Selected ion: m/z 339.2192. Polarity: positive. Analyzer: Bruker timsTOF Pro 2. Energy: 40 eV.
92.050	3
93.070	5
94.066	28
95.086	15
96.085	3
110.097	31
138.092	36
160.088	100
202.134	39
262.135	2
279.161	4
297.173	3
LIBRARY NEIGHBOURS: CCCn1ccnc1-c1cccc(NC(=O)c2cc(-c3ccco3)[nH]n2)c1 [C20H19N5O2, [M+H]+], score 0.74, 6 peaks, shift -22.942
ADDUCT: [M+H]+
CANDIDATE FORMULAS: C20H26N4O (+3.7 ppm), C15H32FN2O3P (-4.5 ppm), C16H32ClFN2O2 (-5.1 ppm); 23 CHNOPSFCl formulas within 10 ppm
FORMULA: C20H26N4O
FRAGMENTS: 202.134 C12H16N3+; 160.088 C9H10N3+; 138.092 C8H12NO+; 110.097 C7H12N+; 94.066 C6H8N+
GROUPS: amide; secondary amine; benzene ring; piperidine; pyrazole
SMILES: CC(C)n1nc(-c2ccccc2)cc1NC(=O)C1CC2CCC1NC2
